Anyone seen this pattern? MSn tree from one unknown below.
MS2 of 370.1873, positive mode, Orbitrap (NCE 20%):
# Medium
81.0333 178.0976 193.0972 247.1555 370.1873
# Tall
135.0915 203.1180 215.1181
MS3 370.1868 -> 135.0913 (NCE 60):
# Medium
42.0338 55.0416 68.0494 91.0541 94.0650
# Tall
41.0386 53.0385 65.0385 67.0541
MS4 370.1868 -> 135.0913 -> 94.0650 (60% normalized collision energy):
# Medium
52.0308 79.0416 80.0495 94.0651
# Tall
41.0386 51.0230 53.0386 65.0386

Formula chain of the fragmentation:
C19H24N5O3+ -(C11H13N3O3)-> C8H11N2+ -(C2H3N)-> C6H8N+
- Adduct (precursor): [M+H]+
- Top-ranked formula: C19H23N5O3
- Suggested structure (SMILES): COc1nn(C)cc1C(=O)N(Cc1ccco1)Cc1nn(C)c2c1CCC2
